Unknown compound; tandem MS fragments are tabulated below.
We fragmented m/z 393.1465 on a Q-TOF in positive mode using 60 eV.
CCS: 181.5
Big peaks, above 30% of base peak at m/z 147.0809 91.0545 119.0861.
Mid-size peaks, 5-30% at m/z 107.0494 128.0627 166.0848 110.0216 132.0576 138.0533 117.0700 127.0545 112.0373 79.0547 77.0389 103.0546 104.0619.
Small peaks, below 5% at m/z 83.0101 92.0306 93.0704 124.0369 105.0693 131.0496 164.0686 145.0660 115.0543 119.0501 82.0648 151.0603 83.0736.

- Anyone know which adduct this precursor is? [M+H]+
- Which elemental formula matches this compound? C17H23F3N2O3S
- Putative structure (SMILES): O=S(=O)(CCc1ccc2c(c1)CCO2)NC1CCN(CC(F)(F)F)CC1
